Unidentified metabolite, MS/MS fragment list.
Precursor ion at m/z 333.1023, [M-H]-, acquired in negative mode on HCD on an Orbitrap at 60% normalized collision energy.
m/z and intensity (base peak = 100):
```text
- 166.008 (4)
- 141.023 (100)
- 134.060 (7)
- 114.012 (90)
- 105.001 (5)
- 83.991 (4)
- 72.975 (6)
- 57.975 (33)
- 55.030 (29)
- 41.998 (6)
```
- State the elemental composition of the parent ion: C15H17N4O3S-
- State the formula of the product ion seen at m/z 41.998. CNO-
- Key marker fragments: 41.998 = cyanate
- Which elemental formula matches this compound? C15H18N4O3S
- SMILES: COC(=O)CSc1nnc(CNC(=O)c2cccc(C)c2)n1C
